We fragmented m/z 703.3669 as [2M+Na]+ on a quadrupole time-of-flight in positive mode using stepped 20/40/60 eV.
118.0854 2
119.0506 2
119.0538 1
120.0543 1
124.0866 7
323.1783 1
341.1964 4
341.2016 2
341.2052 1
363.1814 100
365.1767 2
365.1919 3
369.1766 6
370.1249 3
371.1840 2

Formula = C19H24N4O2
Precursor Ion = C38H48N8NaO4+
Fragments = 124.0866 C6H10N3+
Smiles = CC(C)C(NC(=O)c1ccccc1C)C(=O)N1CCc2[nH]ncc2C1
Name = 2-methyl-N-(3-methyl-1-oxo-1-{1H,4H,5H,6H,7H-pyrazolo[4,3-c]pyridin-5-yl}butan-2-yl)benzamide
